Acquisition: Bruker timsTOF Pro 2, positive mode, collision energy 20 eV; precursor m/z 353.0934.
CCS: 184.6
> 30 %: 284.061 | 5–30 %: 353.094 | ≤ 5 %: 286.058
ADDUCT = [M+H]+
CANDIDATE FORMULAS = C16H18Cl2N4O (+1.0 ppm), C14H22ClFN2OS2 (+4.3 ppm), C9H21ClN2O10 (-6.7 ppm); 124 CHNOPSFCl formulas within 10 ppm
FORMULA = C16H18Cl2N4O
FRAGMENTS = 284.061 C14H16Cl2NO+
RDBE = 9
NAME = 1-[4-(2,6-dichlorophenyl)piperidin-1-yl]-3-(1H-1,2,3-triazol-1-yl)propan-1-one
SMILES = O=C(CCn1ccnn1)N1CCC(c2c(Cl)cccc2Cl)CC1
